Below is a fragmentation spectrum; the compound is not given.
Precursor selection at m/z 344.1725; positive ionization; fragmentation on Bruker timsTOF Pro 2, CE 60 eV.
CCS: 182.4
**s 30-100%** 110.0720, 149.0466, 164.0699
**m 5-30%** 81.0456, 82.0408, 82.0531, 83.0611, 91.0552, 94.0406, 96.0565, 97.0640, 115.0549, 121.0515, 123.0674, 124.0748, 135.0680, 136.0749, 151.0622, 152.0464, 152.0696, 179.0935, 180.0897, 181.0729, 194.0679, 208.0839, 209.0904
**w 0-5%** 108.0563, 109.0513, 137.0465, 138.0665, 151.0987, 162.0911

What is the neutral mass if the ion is [M+H]+? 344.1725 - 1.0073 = 343.1652 Da.
Formula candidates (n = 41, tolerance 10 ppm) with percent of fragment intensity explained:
C14H22FN5O4 -1.0 ppm, 100%
C17H21N5O3 +2.3 ppm, 100%
C15H26N3O4P -2.5 ppm, 100%
Equal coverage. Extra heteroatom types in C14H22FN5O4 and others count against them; C17H21N5O3 stands (+2.3 ppm, RDBE 10).
Product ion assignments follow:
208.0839 C8H10N5O2+, loss of C9H12O
194.0679 C7H8N5O2+, loss of C10H14O
181.0729 C7H9N4O2+, loss of C10H13NO
151.0622 C6H7N4O+, loss of C11H15NO2
149.0466 C6H5N4O+, loss of C11H17NO2
136.0749 C8H10NO+, loss of C9H12N4O2
91.0552 C7H7+, loss of C10H15N5O3
Possible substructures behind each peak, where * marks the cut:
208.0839 *Nc1nc2c(c(=O)n(C)c(=O)n2C)n1C
136.0749 *NCCOc1cccc(*)c1
91.0552 *c1cccc(C)c1
Classification: Organoheterocyclic compounds / Imidazopyrimidines
The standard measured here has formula C17H21N5O3 and structure Cc1cccc(OCCNc2nc3c(c(=O)n(C)c(=O)n3C)n2C)c1.
